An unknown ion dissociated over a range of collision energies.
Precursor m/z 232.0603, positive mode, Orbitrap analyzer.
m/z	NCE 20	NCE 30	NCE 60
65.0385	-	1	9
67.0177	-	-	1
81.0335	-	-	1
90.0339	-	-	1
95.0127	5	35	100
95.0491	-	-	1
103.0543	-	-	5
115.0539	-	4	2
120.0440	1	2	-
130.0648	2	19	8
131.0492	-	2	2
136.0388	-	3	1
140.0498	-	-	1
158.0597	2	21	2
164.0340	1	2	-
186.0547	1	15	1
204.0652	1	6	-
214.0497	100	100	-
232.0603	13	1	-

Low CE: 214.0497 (C12H8NO3+) most intense. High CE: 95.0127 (C5H3O2+) most intense.
Q: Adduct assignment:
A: [M+H]+
Q: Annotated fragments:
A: 214.0497 C12H8NO3+, 186.0547 C11H8NO2+, 158.0597 C10H8NO+, 95.0127 C5H3O2+
Q: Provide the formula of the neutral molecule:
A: C12H9NO4
Q: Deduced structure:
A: O=C(O)c1cccc(NC(=O)c2ccco2)c1
Q: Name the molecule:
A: 3-(furan-2-amido)benzoic acid
